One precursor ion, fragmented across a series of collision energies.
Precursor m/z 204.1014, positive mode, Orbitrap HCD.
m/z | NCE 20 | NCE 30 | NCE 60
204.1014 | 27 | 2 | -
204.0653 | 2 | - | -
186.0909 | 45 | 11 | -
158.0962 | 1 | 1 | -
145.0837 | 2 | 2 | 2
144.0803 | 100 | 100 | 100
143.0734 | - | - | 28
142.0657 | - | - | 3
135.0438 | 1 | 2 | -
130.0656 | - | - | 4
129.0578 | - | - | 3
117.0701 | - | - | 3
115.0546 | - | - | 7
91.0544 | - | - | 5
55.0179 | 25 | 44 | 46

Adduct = [M+H]+
Fragments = 186.0909 C12H12NO+, 144.0803 C10H10N+, 143.0734 C10H9N+, 55.0179 C3H3O+
Formula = C12H13NO2
Smiles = Cc1cccc2[nH]cc(CCC(=O)O)c12
